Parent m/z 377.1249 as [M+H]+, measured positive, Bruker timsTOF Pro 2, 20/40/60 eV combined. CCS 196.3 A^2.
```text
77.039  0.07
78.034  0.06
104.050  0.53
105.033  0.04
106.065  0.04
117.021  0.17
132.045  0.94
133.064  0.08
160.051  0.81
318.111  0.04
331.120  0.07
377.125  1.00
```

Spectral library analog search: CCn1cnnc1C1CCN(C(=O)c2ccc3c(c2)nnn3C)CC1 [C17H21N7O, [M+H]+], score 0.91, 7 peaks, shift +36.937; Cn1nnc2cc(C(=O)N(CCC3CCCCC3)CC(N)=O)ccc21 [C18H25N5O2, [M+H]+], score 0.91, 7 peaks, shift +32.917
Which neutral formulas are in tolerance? C20H16N4O4 (+1.2 ppm), C16H23F2N2O2PS (-2.6 ppm), C16H12N10O2 (+8.4 ppm), C16H20N6OS2 (+9.6 ppm); 129 CHNOPSFCl formulas within 10 ppm
Identify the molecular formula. C20H16N4O4
Main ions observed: 331.120 C19H15N4O2+, 160.051 C8H6N3O+, 105.033 C7H5O+, 77.039 C6H5+
Canonical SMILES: Cn1nnc2cc(C(=O)Nc3ccc(OCC(=O)O)c4ccccc34)ccc21
